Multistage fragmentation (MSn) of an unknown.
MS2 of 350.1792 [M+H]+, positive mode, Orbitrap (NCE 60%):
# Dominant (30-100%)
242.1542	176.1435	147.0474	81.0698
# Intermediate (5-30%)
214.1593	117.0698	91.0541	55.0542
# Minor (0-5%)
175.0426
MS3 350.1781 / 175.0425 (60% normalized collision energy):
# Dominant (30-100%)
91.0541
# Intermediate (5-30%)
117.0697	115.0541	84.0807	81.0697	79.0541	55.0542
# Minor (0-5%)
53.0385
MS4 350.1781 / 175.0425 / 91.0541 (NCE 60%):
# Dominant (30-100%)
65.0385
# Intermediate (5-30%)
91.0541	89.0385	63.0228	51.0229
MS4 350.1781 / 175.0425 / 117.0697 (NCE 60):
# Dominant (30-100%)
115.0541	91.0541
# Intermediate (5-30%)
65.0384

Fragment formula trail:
C19H28NO3S+, minus C12H17N gives C7H11O3S+, minus H4O3S gives C7H7+
FORMULA: C19H27NO3S
NAME: 3-[2-(4-benzylpiperidin-1-yl)-2-oxoethyl]-1lambda6-thiane-1,1-dione
SMILES: O=C(CC1CCCS(=O)(=O)C1)N1CCC(Cc2ccccc2)CC1
